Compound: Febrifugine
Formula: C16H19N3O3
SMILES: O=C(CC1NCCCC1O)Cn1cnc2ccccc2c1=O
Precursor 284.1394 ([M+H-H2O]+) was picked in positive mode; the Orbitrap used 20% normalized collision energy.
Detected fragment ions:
strong (>30%): 120.0803 138.0909
medium (5-30%): 284.1397 121.0640
